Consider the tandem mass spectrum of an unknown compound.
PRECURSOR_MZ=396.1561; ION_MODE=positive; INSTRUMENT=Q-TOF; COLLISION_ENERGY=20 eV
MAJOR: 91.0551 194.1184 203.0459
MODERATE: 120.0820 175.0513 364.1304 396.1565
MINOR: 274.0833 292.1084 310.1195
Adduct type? [M+H]+. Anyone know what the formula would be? C21H21N3O5. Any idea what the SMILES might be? COC(=O)CCN(Cc1ccccc1)C(=O)Cn1c(=O)[nH]c2ccccc2c1=O.
